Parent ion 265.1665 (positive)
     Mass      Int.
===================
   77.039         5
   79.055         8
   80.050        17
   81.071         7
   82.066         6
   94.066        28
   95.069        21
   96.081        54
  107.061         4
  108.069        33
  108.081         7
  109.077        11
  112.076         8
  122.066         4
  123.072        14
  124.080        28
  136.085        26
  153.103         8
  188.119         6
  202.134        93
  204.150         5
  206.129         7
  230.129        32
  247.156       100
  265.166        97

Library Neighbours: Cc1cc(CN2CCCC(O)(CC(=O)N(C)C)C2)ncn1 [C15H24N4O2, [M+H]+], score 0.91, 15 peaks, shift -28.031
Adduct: [M+H]+
Neutral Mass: 264.1586
Formula: C13H20N4O2
Fragments: 247.156 C13H19N4O+, 230.129 C13H16N3O+, 202.134 C12H16N3+, 109.077 C6H9N2+, 108.069 C6H8N2+, 96.081 C6H10N+, 94.066 C6H8N+, 80.050 C5H6N+
Smiles: N1(Cc2cc(C)ncn2)CCCC(O)(CC(N)=O)C1
Instrument: Bruker timsTOF Pro 2
Collision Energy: 20/40/60 eV combined
Ccs: 161.5
